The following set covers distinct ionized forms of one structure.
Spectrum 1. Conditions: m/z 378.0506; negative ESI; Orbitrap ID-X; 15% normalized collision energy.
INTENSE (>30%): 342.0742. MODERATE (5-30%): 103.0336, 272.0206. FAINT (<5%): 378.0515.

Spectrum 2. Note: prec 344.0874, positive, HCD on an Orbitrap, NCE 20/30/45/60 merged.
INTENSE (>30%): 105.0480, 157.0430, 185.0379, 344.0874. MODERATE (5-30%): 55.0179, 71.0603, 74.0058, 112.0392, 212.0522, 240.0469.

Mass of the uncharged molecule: 343.0812 from 378.0506 as [M+Cl]-; 343.0801 from 344.0874 as [M+H]+.
Formula	C14H15F2N3O3S
Fragments	from the [M+H]+ precursor, 185.0379 C7H9N2O2S+; 157.0430 C6H9N2OS+; 105.0480 C3H9N2S+; 71.0603 C3H7N2+; 55.0179 C3H3O+
Smiles	CN=C1SC(CC(=O)Nc2ccc(OC(F)F)cc2)C(=O)N1C
